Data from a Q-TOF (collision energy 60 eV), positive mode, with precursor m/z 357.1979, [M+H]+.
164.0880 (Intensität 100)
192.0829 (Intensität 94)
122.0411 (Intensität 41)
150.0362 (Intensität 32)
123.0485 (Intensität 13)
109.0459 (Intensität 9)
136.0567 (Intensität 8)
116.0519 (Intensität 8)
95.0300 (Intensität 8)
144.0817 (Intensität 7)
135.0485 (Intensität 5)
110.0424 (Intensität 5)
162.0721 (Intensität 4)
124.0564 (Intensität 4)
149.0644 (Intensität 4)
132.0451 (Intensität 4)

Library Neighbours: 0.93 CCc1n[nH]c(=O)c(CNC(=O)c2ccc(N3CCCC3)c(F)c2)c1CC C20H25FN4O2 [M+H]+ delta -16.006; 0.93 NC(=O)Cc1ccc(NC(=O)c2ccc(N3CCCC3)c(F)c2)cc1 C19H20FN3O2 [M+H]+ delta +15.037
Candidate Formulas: C22H29O2P (+0.3 ppm), C21H25FN2O2 (+1.7 ppm), C18H26F6 (-9.1 ppm), C20H33ClOS (-9.7 ppm); 51 CHNOPSFCl formulas within 10 ppm
Formula: C21H25FN2O2
Fragments: 192.0829 C11H11FNO+; 164.0880 C10H11FN+; 150.0362 C8H5FNO+; 123.0485 C7H6FN+; 122.0411 C7H5FN+
Groups: amide; alcohol; aniline nitrogen; benzene ring; pyrrolidine; aryl fluoride
Smiles: O=C(Nc1ccc(CCCCO)cc1)c1ccc(N2CCCC2)c(F)c1
